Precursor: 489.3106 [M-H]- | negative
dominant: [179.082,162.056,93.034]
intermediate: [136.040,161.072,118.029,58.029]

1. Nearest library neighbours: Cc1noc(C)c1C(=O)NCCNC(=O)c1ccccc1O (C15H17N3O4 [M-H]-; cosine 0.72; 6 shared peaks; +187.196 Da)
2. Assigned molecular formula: C31H42N2O3
3. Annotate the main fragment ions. 179.082 C9H11N2O2-, 162.056 C9H8NO2-, 161.072 C9H9N2O-, 136.040 C7H6NO2-, 93.034 C6H5O-
4. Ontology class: Benzene and substituted derivatives / Benzoic acids and derivatives
5. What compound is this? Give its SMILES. CCC=CCC=CCC=CCC=CCC=CCC=CCCC(=O)NCCNC(=O)c1ccccc1O
6. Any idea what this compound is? Edasalonexent
7. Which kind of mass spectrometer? Orbitrap ID-X
8. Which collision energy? NCE 60
